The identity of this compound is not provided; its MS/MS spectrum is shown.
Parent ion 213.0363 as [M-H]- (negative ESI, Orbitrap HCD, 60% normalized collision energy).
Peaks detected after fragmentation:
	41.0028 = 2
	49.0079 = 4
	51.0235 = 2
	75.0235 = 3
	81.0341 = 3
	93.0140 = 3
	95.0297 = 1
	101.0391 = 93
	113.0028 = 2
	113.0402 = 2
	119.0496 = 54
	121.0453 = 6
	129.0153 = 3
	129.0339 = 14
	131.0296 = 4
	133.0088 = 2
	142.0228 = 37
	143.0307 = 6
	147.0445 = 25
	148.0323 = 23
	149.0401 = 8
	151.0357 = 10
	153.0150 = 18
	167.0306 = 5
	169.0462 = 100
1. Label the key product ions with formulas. 169.0462 C9H7F2O-, 147.0445 C9H7O2-, 119.0496 C8H7O-
2. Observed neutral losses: CO2 (carbon dioxide) to 169.0462
3. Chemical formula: C10H8F2O3
4. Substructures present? carboxylic acid, benzene ring, aryl fluoride
5. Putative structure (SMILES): O=C(O)C1COc2c(F)cc(F)cc2C1
